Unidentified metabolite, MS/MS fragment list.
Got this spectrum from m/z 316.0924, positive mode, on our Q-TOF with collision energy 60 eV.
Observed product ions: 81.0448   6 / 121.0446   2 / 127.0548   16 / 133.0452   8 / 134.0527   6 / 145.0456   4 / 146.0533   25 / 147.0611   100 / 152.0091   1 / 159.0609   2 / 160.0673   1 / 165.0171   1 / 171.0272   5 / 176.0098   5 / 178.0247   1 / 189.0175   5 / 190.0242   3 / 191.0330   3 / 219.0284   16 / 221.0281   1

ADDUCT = [M+H]+
FORMULA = C16H14FN3OS
SMILES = Cc1sc(C(=O)NCc2ncc[nH]2)cc1-c1ccc(F)cc1
